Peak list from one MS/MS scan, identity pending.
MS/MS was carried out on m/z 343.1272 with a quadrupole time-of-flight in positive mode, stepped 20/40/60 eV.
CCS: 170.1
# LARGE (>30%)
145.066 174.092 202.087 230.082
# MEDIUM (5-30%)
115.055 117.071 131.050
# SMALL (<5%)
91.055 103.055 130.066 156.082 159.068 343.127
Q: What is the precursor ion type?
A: [M+H]+
Q: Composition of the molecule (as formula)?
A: C16H17F3N2O3
Q: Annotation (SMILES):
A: CN(CC(F)(F)F)C(=O)CN1C(=O)c2ccccc2C(C)(C)C1=O
